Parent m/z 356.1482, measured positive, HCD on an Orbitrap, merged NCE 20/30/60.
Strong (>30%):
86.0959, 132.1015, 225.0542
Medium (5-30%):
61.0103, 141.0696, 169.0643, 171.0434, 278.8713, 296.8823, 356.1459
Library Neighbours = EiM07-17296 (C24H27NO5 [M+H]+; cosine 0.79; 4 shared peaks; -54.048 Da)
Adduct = [M+H]+
Formula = C20H21NO5
Fragments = 225.0542 C14H9O3+; 169.0643 C12H9O+; 132.1015 C6H14NO2+; 86.0959 C5H12N+
Smiles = CC(C)CC(NCc1c(O)ccc2c1oc(=O)c1ccccc12)C(=O)O
Name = N-[(3-HYDROXY-6-OXO-6H-BENZO[C]CHROMEN-4-YL)METHYL]-L-LEUCINE
